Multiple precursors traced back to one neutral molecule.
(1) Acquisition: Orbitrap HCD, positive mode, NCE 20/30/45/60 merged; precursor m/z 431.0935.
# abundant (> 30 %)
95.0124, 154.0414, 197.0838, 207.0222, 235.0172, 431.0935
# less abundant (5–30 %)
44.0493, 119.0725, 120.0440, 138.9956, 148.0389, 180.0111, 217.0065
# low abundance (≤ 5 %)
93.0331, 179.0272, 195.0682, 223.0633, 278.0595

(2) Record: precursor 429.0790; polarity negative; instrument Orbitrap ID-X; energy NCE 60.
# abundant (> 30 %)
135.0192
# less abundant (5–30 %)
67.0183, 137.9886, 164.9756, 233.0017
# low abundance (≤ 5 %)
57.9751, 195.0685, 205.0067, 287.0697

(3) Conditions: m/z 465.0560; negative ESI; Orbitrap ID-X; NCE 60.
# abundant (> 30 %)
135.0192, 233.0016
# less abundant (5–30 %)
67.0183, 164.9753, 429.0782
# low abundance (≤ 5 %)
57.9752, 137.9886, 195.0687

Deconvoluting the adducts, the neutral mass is 430.0862 from 431.0935 as [M+H]+; 430.0863 from 429.0790 as [M-H]-; 430.0866 from 465.0560 as [M+Cl]-.
- Determine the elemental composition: C20H19ClN4O3S
- Label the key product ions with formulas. from the [M-H]- precursor, 67.0183 C4H3O-
- Structure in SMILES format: O=C(Nc1nc(CC(=O)N2CCN(c3cccc(Cl)c3)CC2)cs1)c1ccco1
